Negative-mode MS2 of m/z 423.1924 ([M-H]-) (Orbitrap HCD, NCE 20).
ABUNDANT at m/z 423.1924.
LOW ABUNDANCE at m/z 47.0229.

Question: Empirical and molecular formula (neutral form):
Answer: C25H24N6O
